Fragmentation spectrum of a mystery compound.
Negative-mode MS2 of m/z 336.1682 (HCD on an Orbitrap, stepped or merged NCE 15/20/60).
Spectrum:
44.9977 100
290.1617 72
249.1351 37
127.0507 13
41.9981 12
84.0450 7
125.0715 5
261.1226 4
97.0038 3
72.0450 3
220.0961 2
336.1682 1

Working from [M+HCOO]-: M = 336.1682 - 44.9982 = 291.1700 Da.
Accurate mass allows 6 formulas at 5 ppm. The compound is C14H21N5O2 (+1.6 ppm, 7 rings plus double bonds).
Given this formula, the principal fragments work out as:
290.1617 C14H20N5O2-, loss of formic acid from the adduct (CH2O2)
127.0507 C5H7N2O2-, loss of C10H15N3O2
125.0715 C6H9N2O-, loss of C9H13N3O3
84.0450 C4H6NO-, loss of C11H16N4O3
41.9981 CNO-, loss of C14H22N4O3; cyanate
The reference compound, CCc1onc(C)c1NC(=O)NCc1c(C)nn(C)c1C, has the formula C14H21N5O2.
